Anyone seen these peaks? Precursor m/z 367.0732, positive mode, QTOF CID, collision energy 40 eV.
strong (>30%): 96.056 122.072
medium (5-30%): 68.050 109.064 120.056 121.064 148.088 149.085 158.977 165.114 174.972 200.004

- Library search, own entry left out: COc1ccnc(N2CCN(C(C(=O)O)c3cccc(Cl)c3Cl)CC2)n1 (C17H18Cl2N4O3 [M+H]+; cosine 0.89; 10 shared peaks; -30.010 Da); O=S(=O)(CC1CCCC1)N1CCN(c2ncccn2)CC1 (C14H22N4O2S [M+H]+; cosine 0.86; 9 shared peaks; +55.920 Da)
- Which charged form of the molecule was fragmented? [M+H]+
- Candidate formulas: C14H14F4N2O3S (-0.6 ppm), C16H16Cl2N4O2 (+2.4 ppm), C9H21Cl2FN6S2 (+7.9 ppm), C23H11FN2S (+8.8 ppm); 165 CHNOPSFCl formulas within 10 ppm
- Formula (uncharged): C16H16Cl2N4O2
- Assigned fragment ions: 200.004 C9H8Cl2N+; 174.972 C7H5Cl2O+; 165.114 C8H13N4+; 158.977 C7H5Cl2+; 148.088 C8H10N3+; 122.072 C6H8N3+; 120.056 C6H6N3+; 96.056 C4H6N3+
- Structure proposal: O=C(O)C(c1cccc(Cl)c1Cl)N1CCN(c2ncccn2)CC1
